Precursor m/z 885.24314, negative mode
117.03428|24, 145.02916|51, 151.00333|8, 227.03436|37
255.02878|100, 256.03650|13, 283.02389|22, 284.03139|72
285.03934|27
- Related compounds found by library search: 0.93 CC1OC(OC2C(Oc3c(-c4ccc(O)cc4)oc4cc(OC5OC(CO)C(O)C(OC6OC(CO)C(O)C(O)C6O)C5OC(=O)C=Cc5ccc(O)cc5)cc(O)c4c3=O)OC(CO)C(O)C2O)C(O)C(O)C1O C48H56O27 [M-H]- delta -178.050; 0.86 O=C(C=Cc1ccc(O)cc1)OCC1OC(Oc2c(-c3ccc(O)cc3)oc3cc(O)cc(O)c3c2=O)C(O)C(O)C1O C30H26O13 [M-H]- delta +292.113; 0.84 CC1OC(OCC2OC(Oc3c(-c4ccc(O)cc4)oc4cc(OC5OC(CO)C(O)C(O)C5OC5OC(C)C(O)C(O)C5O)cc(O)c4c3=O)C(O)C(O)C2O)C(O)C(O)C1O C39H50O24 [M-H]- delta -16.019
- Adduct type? [M-H]-
- Candidate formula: C42H46O21
- Main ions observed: 151.00333 C7H3O4-, 145.02916 C9H5O2-, 117.03428 C8H5O-
- Assign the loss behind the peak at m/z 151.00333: C35H42O17
- Metabolite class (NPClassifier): Shikimates and Phenylpropanoids; Flavonoids
- SMILES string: CC1OC(OCC2OC(Oc3c(-c4ccc(O)cc4)oc4cc(OC5OC(C)C(O)C(O)C5O)cc(O)c4c3=O)C(O)C(O)C2OC(=O)C=Cc2ccc(O)cc2)C(O)C(O)C1O
- Taxa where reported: Eustoma exaltatum
- Instrument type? Orbitrap ID-X
- CE: stepped or merged NCE 20/30/60
